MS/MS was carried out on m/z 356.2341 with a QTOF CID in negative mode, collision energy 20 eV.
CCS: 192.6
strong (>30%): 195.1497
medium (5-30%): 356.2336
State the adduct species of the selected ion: [M-H]-
Give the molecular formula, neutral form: C21H31N3O2
Fragment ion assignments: 195.1497 C11H19N2O-
What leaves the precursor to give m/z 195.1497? C10H11NO
Q: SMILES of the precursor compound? CCC(NC(=O)N1CCN(C(C)=O)C2(CCCCC2)C1)c1ccccc1
